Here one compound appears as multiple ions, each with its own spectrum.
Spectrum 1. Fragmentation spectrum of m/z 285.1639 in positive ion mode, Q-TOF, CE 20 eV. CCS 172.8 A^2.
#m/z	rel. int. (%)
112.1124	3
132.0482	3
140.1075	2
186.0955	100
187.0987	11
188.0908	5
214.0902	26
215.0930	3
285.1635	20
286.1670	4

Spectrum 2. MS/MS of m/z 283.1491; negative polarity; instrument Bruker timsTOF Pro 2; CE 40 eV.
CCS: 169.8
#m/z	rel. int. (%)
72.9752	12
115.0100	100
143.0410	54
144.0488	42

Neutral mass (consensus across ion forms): 284.1566 from 285.1639 as [M+H]+; 284.1564 from 283.1491 as [M-H]-
- Give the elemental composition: C14H24N2O2S
- Give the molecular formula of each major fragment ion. from the [M-H]- precursor, 144.0488 C6H10NOS-; 143.0410 C6H9NOS-; 115.0100 C4H5NOS-; 72.9752 C2HOS-
- Which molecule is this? N-cyclobutyl-2-{[(cyclobutylcarbamoyl)methyl]sulfanyl}-2-methylpropanamide
- Structure, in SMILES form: CC(C)(SCC(=O)NC1CCC1)C(=O)NC1CCC1
